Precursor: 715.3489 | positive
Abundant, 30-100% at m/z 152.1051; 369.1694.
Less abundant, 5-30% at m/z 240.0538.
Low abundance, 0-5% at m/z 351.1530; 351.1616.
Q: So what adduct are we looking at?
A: [2M+Na]+
Q: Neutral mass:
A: 346.1805
Q: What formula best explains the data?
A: C18H23FN4O2
Q: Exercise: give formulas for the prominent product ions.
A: 369.1694 C18H23FN4NaO2+
Q: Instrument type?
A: Bruker timsTOF Pro 2
Q: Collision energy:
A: 60 eV
Q: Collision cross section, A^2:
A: 260.9
